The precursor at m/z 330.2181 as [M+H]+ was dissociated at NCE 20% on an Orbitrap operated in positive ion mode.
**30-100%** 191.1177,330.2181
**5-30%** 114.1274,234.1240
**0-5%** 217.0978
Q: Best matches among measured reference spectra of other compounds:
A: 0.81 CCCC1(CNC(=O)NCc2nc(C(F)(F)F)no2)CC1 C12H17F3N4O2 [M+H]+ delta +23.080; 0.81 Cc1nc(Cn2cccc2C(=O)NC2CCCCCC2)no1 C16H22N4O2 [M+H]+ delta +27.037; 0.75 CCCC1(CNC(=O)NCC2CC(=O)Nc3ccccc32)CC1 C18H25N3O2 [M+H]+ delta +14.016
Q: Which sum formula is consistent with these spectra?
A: C19H27N3O2
Q: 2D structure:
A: COCCn1cc(NC(=O)NC2CCCCC2C)c2ccccc21
